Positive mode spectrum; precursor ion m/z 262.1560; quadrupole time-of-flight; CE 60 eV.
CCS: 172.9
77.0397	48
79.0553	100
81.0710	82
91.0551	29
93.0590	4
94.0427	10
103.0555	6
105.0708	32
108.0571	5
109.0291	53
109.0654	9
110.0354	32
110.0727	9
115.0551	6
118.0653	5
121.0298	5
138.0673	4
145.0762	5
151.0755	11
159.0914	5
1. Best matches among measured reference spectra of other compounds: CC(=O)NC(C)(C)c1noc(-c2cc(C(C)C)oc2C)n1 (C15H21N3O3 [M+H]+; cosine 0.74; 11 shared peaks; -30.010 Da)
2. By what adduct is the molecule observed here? [M+H]+
3. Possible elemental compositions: C11H20FN3O3 (-0.6 ppm), C7H19N9S (+1.2 ppm), C12H24NO3P (-2.5 ppm), C13H24ClNO2 (-3.2 ppm), C14H19N3O2 (+3.8 ppm); 9 CHNOPSFCl formulas within 10 ppm
4. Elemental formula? C14H19N3O2
5. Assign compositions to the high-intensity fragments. 151.0755 C9H11O2+, 110.0354 C4H4N3O+, 109.0291 C6H5O2+, 105.0708 C8H9+, 91.0551 C7H7+, 81.0710 C6H9+, 79.0553 C6H7+, 77.0397 C6H5+
6. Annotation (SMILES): CCn1cc(NC(=O)c2cc(C(C)C)oc2C)cn1
